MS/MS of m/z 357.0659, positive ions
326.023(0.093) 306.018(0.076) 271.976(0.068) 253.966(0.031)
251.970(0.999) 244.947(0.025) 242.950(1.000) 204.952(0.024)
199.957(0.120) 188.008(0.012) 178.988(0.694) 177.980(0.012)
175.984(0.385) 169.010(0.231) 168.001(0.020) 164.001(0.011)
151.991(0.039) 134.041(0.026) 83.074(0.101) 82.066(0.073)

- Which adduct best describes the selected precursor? [M+H]+
- Suggest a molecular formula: C13H16ClF3N2O2S
- Annotated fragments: 251.970 C8H5ClF2NO2S+, 242.950 C7H3ClF3O2S+, 199.957 C7H3ClNO2S+, 178.988 C7H3ClF3+, 83.074 C5H9N+
- Inferred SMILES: CNC1CCN(S(=O)(=O)c2c(Cl)cccc2C(F)(F)F)CC1
- Instrument: Bruker timsTOF Pro 2
- Energy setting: 40 eV
